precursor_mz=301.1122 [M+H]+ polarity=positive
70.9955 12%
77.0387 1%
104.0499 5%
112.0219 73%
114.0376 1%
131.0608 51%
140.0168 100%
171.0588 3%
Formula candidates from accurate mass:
C15H16N4OS (+1.5 ppm), C13H18FN2O3P (+3.4 ppm), C14H20O5S (+5.9 ppm), C9H18F2N4O3S (-6.1 ppm), C12H20N4OS2 (-9.8 ppm); 41 CHNOPSFCl formulas within 10 ppm
Based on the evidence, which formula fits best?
C15H16N4OS
Interpreted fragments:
171.0588 C7H11N2OS+, 140.0168 C6H6NOS+, 131.0608 C8H7N2+, 112.0219 C5H6NS+
Canonical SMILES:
Cc1nc(C)c(C(=O)N(C)Cc2nc3ccccc3[nH]2)s1
What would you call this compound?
N-[(1H-1,3-benzodiazol-2-yl)methyl]-N,2,4-trimethyl-1,3-thiazole-5-carboxamide
Instrument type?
Bruker timsTOF Pro 2
CE:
40 eV
Collision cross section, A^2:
173.6
